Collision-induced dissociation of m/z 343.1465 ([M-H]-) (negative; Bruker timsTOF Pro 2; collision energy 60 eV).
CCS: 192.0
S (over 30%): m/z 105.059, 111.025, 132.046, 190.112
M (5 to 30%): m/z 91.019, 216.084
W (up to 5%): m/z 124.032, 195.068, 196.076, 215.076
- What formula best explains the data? C19H21FN2O3
- Enter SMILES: c1ccc(F)cc1OCc1cccc(NC(=O)C(C)(C)NC(C)=O)c1
- Annotated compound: 2-acetamido-N-{3-[(3-fluorophenoxy)methyl]phenyl}-2-methylpropanamide
